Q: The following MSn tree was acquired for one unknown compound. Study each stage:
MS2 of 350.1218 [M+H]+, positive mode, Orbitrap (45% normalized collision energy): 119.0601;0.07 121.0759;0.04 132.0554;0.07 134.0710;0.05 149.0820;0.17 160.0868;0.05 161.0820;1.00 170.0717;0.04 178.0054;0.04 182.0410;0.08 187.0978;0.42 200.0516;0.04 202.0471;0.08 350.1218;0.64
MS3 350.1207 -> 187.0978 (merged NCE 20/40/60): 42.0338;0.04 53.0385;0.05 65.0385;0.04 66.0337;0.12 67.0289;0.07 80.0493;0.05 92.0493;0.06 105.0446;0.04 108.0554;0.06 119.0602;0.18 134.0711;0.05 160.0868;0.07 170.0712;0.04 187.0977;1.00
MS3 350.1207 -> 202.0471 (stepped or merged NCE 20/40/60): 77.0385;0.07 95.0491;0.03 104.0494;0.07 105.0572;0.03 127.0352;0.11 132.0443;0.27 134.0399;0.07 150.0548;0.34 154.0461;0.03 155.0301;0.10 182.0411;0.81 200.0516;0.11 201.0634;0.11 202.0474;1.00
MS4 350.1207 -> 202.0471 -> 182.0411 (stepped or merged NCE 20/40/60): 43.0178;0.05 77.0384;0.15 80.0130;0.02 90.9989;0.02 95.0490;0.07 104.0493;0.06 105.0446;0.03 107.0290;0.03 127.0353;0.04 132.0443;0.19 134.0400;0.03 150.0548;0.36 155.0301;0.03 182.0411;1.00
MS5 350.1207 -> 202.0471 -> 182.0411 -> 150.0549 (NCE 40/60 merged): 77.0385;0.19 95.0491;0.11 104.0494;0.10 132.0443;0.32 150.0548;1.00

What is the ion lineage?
C16H15F3N5O+ -(C6H4F3NO)-> C10H11N4+
C16H15F3N5O+ -(C7H8N4)-> C9H7F3NO+ -(FH)-> C9H6F2NO+
Formula: C16H14F3N5O
Smiles: Cc1cc(N2CC(Oc3ccnc(C(F)(F)F)c3)C2)n2nccc2n1
